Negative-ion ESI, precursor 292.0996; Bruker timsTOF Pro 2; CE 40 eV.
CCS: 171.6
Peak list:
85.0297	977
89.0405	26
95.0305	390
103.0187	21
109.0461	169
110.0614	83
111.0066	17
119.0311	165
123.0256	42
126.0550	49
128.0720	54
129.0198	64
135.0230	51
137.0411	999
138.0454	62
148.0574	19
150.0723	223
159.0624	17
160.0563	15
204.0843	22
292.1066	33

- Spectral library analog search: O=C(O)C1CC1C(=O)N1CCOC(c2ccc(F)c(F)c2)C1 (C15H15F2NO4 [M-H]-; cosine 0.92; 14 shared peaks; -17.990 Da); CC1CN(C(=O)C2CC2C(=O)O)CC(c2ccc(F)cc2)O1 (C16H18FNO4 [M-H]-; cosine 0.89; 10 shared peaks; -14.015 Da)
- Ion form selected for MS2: [M-H]-
- Monoisotopic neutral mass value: 293.1063
- Formula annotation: C15H16FNO4
- Determine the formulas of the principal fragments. 150.0723 C9H9FN-, 137.0411 C8H6FO-, 109.0461 C7H6F-, 95.0305 C6H4F-, 85.0297 C4H5O2-
- Translate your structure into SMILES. c1(C2CN(C(=O)C3CC3C(=O)O)CCO2)cccc(F)c1
